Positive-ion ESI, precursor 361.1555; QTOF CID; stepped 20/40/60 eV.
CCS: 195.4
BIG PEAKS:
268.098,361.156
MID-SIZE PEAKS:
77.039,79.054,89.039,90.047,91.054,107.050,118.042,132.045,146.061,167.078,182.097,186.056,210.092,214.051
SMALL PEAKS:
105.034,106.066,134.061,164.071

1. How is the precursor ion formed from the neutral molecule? [M+H]+
2. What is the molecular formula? C22H20N2O3
3. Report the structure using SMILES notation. O=C(Nc1ccccc1)c1ccc(CN2C(=O)C3CC=CCC3C2=O)cc1
